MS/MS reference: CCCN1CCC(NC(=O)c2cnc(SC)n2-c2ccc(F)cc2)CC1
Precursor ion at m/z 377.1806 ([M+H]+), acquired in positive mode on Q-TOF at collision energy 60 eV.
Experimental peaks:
84.0815:43 <C5H10N+>
86.0064:264
95.0293:27 <C6H4F+>
107.0296:112
122.0407:102
126.1283:104 <C8H16N+>
134.0407:999
160.0435:68 <C9H5FN2+>
162.0358:101
176.0390:152
192.0155:608 <C9H5FN2S+>
207.0395:288 <C10H8FN2S+>
220.0107:836 <C10H5FN2OS+>
235.0341:227 <C11H8FN2OS+>
Collision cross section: 187.0
